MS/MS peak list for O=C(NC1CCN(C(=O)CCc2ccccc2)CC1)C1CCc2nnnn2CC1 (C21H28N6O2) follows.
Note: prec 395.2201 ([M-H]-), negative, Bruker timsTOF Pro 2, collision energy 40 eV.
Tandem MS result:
>30%: 167.1195 [C9H15N2O-]; 179.1184 [C10H15N2O-]; 207.1499 [C12H19N2O-]; 220.1435; 263.1637; 299.1764 [C18H23N2O2-]; 311.1769 [C19H23N2O2-]; 352.2021. 5-30%: 79.0553 [C6H7-]; 83.0355 [C2H3N4-]; 94.0665 [C6H8N-]; 95.0363 [C3H3N4-]; 107.0496 [C7H7O-]; 135.0590; 137.0699 [C7H9N2O-]; 167.1249; 179.1229; 352.2104; 395.2201 [C21H27N6O2-].
Collision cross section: 206.2
